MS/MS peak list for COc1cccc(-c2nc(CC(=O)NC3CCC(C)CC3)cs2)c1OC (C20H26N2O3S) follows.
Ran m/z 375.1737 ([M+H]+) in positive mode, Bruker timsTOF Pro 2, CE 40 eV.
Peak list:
high (above 30% of base peak): 234.0589 [C12H12NO2S+] | mid (5-30%): 97.1020 [C7H13+], 164.0709, 236.0582, 261.0698 [C13H13N2O2S+], 262.0537 [C13H12NO3S+], 279.0797 [C13H15N2O3S+] | low (below 5%): 219.0350 [C11H9NO2S+], 220.0418 [C11H10NO2S+], 221.0503 [C11H11NO2S+], 228.0354 [C12H8N2OS+], 229.0196 [C12H7NO2S+], 246.0463, 247.0305, 375.1740 [C20H27N2O3S+]
Ion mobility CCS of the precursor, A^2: 196.1
